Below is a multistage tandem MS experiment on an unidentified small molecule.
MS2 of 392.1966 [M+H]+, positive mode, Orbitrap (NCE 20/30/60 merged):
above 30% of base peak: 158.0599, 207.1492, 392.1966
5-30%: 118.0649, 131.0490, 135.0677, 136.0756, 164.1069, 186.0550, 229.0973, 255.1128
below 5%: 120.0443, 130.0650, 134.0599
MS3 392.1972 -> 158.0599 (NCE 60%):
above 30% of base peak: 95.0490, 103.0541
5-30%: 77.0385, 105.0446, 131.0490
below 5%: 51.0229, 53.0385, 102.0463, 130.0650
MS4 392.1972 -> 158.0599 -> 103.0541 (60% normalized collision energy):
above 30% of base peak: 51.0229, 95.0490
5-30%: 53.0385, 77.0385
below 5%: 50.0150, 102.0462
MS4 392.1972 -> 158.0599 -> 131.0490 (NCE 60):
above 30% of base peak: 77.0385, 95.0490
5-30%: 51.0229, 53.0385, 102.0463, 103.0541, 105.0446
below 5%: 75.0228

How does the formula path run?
C23H26N3O3+ -(C13H18N2O2)-> C10H8NO+ -(C2HNO)-> C8H7+
C23H26N3O3+ -(C13H18N2O2)-> C10H8NO+ -(CHN)-> C9H7O+
Predicted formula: C23H25N3O3
Tentative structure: CCOc1ccccc1N1CCN(C(=O)Cc2cc3ccccc3c(=O)[nH]2)CC1
